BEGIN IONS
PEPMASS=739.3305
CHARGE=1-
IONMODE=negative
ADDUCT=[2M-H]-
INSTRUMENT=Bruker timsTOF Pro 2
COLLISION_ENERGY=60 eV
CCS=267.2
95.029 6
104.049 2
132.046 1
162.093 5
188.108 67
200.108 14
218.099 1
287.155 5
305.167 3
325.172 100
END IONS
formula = C21H23FN2O3
smiles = O=C(NC(C(=O)O)c1ccccc1)C1CCCN(Cc2cccc(F)c2)C1
